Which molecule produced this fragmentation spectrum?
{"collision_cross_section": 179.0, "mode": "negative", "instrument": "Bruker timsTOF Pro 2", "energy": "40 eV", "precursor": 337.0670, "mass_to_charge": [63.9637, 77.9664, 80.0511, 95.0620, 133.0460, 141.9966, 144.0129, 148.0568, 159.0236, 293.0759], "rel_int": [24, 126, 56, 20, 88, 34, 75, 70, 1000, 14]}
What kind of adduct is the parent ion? [M-H]-
How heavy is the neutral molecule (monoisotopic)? 338.0737
Assign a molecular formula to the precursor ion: C15H14FN2O4S-
Main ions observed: 159.0236 C5H7N2O2S-, 148.0568 C9H7FN-, 144.0129 C5H6NO2S-, 133.0460 C9H6F-, 77.9664 NO2S-
Fragment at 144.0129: C5H6NO2S-
Neutral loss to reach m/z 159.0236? C10H7FO2
Best-fit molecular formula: C15H15FN2O4S
What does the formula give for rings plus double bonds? 9
Moieties: carboxylic acid; sulfonamide; benzene ring; aryl fluoride
Identify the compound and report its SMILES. Cn1cc(S(=O)(=O)NC2CCc3cc(F)ccc32)cc1C(=O)O
